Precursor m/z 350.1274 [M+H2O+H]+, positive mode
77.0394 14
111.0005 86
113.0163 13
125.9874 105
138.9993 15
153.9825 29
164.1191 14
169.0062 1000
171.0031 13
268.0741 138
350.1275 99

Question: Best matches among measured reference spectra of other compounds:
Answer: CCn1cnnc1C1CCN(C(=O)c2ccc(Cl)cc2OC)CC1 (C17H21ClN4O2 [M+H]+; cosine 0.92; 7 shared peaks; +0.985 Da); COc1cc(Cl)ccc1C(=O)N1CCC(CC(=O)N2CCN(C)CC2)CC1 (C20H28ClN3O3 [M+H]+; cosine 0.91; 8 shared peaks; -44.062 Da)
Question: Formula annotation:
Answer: C15H17N5O2S
Question: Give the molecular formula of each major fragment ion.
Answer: 169.0062 C6H5N2O2S+; 111.0005 C4H3N2S+
Question: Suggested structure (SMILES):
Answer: CC(C(=O)Nc1sccc1C(N)=O)N1CCc2cncnc2C1
Question: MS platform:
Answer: Bruker timsTOF Pro 2
Question: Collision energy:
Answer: stepped 20/40/60 eV
Question: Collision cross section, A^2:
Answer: 183.2
